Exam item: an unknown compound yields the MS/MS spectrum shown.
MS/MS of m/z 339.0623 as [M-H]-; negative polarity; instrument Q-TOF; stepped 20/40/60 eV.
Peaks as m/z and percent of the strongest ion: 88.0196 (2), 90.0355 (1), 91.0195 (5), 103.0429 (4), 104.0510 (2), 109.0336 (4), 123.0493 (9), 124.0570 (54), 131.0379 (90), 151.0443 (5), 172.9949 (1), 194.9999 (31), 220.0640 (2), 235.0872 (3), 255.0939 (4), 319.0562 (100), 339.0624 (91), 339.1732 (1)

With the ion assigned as [M-H]-, the free molecule has mass 339.0623 + 1.0073 = 340.0696.
At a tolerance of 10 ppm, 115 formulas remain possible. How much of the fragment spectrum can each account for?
C15H14F2N2O3S +0.8 ppm, 100%
C8H14F2N8OS2 -1.3 ppm, 100%
C11H13FN8S2 +2.1 ppm, 99%
The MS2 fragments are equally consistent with C15H14F2N2O3S and with C8H14F2N8OS2; C15H14F2N2O3S is the formula (+0.8 ppm, RDBE 9).
Proposed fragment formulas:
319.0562 C15H12FN2O3S-, loss of hydrogen fluoride (FH)
131.0379 C8H5NO-, loss of C7H8F2NO2S
124.0570 C7H7FN-, loss of C8H6FNO3S
103.0429 C7H5N-, loss of C8H8F2NO3S
Pieces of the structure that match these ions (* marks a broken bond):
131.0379 *c1ccc(*)c(NC(C)=O)c1
124.0570 *Nc1cc(C)ccc1F
103.0429 *Nc1cc(C)ccc1*
Identification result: N-{2-fluoro-5-[(2-fluoro-5-methylphenyl)sulfamoyl]phenyl}acetamide (C15H14F2N2O3S) with SMILES CC(=O)Nc1cc(S(=O)(=O)Nc2cc(C)ccc2F)ccc1F.
